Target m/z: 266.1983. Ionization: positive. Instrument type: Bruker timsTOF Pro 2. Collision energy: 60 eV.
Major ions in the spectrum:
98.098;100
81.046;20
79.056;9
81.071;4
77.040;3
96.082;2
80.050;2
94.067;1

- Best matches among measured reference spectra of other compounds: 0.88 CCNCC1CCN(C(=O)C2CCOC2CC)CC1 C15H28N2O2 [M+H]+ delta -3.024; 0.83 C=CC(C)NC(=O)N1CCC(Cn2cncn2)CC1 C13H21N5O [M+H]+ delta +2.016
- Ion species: [M+H]+
- Formula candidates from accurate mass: C10H24FN5O2 (-1.4 ppm), C13H23N5O (+2.9 ppm), C12H28ClN3O (-4.0 ppm), C12H27NO5 (+7.9 ppm), C10H27N5OS (-9.8 ppm); 6 CHNOPSFCl formulas within 10 ppm
- Best-fit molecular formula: C13H23N5O
- Exercise: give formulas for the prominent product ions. 98.098 C6H12N+, 81.046 C4H5N2+, 79.056 C6H7+
- IHD? 5
- In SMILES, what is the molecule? CN(C)CC1CCN(C(=O)NCc2cc[nH]n2)CC1
